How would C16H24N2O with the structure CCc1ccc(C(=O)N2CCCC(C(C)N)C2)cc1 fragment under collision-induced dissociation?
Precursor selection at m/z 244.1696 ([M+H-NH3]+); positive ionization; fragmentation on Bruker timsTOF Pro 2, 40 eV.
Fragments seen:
s [over 30%]: [105.0705 133.0652]
m [5 to 30%]: [77.0390 79.0538 103.0541]
Ion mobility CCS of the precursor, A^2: 156.2
